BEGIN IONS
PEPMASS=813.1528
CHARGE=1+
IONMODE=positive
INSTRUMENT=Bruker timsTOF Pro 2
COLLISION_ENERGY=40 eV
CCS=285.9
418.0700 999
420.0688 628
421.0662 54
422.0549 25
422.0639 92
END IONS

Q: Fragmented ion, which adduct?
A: [2M+Na]+
Q: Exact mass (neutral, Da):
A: 395.0803
Q: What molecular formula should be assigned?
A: C18H19Cl2N3O3
Q: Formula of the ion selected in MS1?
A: C36H38Cl4N6NaO6+
